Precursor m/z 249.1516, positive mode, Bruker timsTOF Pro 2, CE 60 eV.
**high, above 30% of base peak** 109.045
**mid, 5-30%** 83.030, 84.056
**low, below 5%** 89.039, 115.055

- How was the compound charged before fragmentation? [M+H]+
- Which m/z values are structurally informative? 109.045 = fluorobenzyl
- Formula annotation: C13H17FN4
- Rings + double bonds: 7
- Putative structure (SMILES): n1cnc(CNC(C)Cc2ccccc2F)n1C
